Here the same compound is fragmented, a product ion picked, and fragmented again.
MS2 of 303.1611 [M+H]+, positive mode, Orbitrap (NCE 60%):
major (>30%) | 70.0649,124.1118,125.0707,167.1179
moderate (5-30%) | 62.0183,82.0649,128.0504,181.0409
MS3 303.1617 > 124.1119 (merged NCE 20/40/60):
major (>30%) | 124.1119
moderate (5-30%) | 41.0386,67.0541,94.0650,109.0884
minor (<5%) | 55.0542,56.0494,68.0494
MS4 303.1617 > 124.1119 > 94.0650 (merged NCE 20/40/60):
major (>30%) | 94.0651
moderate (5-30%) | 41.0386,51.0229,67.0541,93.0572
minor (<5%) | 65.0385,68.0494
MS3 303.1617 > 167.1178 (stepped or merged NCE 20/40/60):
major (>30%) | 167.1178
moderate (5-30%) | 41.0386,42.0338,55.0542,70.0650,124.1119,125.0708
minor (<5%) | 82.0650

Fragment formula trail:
C16H20FN4O+ -(C8H6FN3O)-> C8H14N+ -(C2H6)-> C6H8N+
C16H20FN4O+ -(C7H5FN2)-> C9H15N2O+
Q: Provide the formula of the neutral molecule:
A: C16H19FN4O
Q: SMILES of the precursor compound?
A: CC1CN(C2CC2)CC1NC(=O)c1ncc2c(F)cccn12
